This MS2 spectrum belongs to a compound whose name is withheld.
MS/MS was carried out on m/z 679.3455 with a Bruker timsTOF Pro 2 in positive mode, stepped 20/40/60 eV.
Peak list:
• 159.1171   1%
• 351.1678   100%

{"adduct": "[2M+Na]+", "formula": "C19H24N2O3", "smiles": "Cc1ccc2c(c1)CN(C(=O)COCc1cc(C)on1)C(C)(C)C2"}
